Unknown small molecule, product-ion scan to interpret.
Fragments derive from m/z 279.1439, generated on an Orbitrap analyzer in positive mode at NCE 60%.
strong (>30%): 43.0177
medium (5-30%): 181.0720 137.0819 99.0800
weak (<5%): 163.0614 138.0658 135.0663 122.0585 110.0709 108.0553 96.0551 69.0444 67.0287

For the [M+H]+ case the neutral comes to 279.1439 - 1.0073 = 278.1366 Da.
With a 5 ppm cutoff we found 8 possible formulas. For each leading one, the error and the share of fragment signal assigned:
C8H19ClN8O -1.5 ppm, 90%
C11H17F3N4O +4.2 ppm, 82%
C13H18N4O3 -4.6 ppm, 87%
Candidate C13H18N4O3 preferred (-4.6 ppm, RDBE 7); candidates such as C8H19ClN8O achieve the same coverage only with more heteroatom kinds.
Key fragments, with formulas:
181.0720 C7H9N4O2+, loss of C6H10O
163.0614 C7H7N4O+, loss of C6H12O2
137.0819 C6H9N4+, loss of C7H10O3
135.0663 C6H7N4+, loss of C7H12O3
99.0800 C6H11O+, loss of C7H8N4O2
43.0177 C2H3O+, loss of C11H16N4O2
This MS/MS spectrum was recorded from CC(=O)CCCCOc1nc(=O)n(C)c2ncn(C)c12, which has the formula C13H18N4O3.
